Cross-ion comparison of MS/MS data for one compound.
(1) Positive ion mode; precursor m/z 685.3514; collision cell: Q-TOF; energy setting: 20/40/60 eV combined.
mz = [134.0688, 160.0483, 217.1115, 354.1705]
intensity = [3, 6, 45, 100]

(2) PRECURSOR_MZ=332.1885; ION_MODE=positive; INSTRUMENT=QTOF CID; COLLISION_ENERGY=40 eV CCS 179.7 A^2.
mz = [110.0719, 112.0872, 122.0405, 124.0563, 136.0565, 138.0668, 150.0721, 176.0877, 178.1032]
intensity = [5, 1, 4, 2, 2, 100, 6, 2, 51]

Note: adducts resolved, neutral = 331.1811 from 685.3514 as [2M+Na]+; 331.1812 from 332.1885 as [M+H]+.
1. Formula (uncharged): C17H22FN5O
2. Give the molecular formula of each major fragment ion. from the [M+H]+ precursor, 178.1032 C11H13FN+; 150.0721 C9H9FN+; 138.0668 C6H8N3O+; 122.0405 C7H5FN+
3. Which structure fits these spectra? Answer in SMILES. Cc1cc(NC(=O)NC2CCCN(c3ccccc3F)C2)nn1C
